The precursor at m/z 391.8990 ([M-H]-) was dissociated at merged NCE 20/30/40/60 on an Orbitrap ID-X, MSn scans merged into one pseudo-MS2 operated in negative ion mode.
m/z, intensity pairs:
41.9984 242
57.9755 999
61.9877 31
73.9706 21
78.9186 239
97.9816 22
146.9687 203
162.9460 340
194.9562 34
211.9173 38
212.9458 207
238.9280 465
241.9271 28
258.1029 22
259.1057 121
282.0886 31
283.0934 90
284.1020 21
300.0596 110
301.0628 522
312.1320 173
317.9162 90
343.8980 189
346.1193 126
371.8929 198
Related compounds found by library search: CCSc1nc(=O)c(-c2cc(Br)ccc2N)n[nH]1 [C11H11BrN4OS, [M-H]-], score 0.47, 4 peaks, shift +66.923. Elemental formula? C11H9BrFN3OS3. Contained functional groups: amide, thioether, benzene ring, aryl fluoride, aryl bromide. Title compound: N-(4-bromo-2-fluorophenyl)-2-{[3-(methylsulfanyl)-1,2,4-thiadiazol-5-yl]sulfanyl}acetamide. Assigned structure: CSc1nsc(SCC(=O)Nc2ccc(Br)cc2F)n1.
